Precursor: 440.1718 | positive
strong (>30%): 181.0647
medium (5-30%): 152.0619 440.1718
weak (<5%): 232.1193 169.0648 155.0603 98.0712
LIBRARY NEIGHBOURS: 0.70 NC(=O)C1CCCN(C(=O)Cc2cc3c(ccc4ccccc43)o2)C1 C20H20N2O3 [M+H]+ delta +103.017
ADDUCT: [M+H]+
NEUTRAL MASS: 439.1644
CANDIDATE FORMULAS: C25H21N5O3 (+0.2 ppm), C21H25F3N3O2P (+2.0 ppm), C12H26ClF4N9S (-2.6 ppm), C11H23F5N9O2P (+2.9 ppm); 88 CHNOPSFCl formulas within 5 ppm
FORMULA: C25H21N5O3
FRAGMENTS: 181.0647 C13H9O+, 152.0619 C12H8+
RDBE: 18
SMILES: Cc1cc(NC(=O)C2c3ccccc3Oc3ccccc32)n(-c2nc(=O)c3c([nH]2)CCC3)n1
INSTRUMENT: Orbitrap ID-X, MSn scans merged into one pseudo-MS2
COLLISION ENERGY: stepped or merged NCE 20/40/45/60
